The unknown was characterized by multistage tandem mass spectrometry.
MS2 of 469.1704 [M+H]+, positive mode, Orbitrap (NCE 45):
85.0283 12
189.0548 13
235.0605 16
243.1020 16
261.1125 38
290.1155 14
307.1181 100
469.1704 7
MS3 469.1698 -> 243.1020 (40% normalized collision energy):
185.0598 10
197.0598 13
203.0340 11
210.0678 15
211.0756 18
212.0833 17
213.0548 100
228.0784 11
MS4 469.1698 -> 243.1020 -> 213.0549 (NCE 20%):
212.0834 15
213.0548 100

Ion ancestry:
C22H29O11+ -(C7H14O8)-> C15H15O3+ -(C2H6)-> C13H9O3+
Anyone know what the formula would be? C22H28O11. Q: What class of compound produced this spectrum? 1-benzopyrans. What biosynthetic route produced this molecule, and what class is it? Polyketides; Chromanes. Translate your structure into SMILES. c12c(cc3oc(COC4OC(CO)C(O)C(O)C4O)cc(=O)c3c1OC)OC(C(C)(C)O)C2. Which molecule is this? Prim-O-glucosylcimifugin.
